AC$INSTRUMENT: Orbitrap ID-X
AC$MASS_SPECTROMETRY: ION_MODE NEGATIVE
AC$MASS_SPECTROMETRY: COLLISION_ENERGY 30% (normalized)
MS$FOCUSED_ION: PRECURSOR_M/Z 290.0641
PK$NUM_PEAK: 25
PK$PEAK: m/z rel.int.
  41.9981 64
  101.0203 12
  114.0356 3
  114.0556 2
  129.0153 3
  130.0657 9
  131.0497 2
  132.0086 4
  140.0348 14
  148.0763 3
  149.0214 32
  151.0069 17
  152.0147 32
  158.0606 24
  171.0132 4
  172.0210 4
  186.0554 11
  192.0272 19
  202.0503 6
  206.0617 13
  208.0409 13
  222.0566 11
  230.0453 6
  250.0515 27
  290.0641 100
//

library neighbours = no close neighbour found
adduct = [M-H]-
neutral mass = 291.0718
formula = C12H12F3NO4
smiles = Cc1occ(C(F)(F)F)c1C(=O)NCC1(C(=O)O)CC1
